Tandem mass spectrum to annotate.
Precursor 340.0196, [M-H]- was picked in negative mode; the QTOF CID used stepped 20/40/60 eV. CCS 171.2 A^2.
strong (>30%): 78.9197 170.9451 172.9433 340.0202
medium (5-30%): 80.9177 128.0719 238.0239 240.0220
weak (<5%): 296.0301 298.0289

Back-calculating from [M-H]-, 340.0196 + 1.0073 yields a neutral mass of 341.0269 Da.
Elemental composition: C14H16BrNO4, +1.8 ppm, RDBE 7.
Annotated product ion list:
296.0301 C13H15BrNO2-, loss of carbon dioxide (CO2)
238.0239 C11H13BrN-, loss of C3H2O4
170.9451 C6H4BrO-, loss of C8H11NO3
128.0719 C6H10NO2-, loss of C8H5BrO2
78.9197 Br-, loss of C14H15NO4; bromide
Interpreted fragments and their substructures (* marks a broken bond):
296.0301 *C1CCCN(C(=O)COc2cccc(Br)c2)C1
170.9451 *Oc1cccc(Br)c1
128.0719 *N1CCCC(C(=O)O)C1
The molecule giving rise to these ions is O=C(O)C1CCCN(C(=O)COc2cccc(Br)c2)C1 (C14H16BrNO4).
